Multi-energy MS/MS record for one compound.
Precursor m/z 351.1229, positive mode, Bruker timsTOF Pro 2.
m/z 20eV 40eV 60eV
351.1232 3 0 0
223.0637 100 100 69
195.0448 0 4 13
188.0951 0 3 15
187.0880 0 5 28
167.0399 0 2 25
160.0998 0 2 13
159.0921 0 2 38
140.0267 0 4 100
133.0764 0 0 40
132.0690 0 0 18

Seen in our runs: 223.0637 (C11H12ClN2O+) tops the low-energy scan, 140.0267 (C7H7ClN+) tops the high-energy scan.
Adduct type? [M+H]+
Interpreted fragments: 223.0637 C11H12ClN2O+, 167.0399 C8H8ClN2+, 160.0998 C10H12N2+, 159.0921 C10H11N2+, 140.0267 C7H7ClN+, 133.0764 C8H9N2+, 132.0690 C8H8N2+
Formula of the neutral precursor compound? C16H19ClN4O3
Proposed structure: COC(C)c1noc(CNc2cc(N3CCCC3=O)ccc2Cl)n1
